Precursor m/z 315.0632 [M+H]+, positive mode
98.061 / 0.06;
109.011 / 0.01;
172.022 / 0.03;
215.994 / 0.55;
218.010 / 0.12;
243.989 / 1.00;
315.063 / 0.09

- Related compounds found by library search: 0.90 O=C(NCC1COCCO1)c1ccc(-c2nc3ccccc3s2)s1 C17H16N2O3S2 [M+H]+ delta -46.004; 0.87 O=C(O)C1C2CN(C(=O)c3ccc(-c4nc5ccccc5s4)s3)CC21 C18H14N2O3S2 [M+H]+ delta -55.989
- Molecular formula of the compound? C16H14N2OS2
- Major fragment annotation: 243.989 C12H6NOS2+, 218.010 C11H8NS2+, 215.994 C11H6NS2+, 98.061 C5H8NO+
- Annotated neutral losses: C4H9N (pyrrolidine) to 243.989
- Resolved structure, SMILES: O=C(c1ccc(-c2nc3ccccc3s2)s1)N1CCCC1
- Instrument: Bruker timsTOF Pro 2
- Energy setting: 40 eV
